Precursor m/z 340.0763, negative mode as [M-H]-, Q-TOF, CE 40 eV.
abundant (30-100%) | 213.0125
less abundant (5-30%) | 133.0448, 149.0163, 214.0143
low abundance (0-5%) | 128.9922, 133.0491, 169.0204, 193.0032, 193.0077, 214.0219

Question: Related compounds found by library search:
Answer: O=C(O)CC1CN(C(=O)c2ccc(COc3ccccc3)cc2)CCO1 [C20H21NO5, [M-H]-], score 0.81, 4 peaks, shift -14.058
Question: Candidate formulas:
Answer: C8H19Cl2F2N5O3 (+0.8 ppm), C16H17ClFNO4 (+1.6 ppm), C12H18F3N3OS2 (-2.2 ppm), C9H19F4N3O2S2 (-5.6 ppm), C14H16ClF4NO2 (+8.8 ppm); 83 CHNOPSFCl formulas within 10 ppm
Question: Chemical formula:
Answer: C16H17ClFNO4
Question: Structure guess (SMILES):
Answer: O=C(O)CC1CN(C(=O)C2CC2c2c(F)cccc2Cl)CCO1
Question: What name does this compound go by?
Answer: 2-{4-[2-(2-chloro-6-fluorophenyl)cyclopropanecarbonyl]morpholin-2-yl}acetic acid
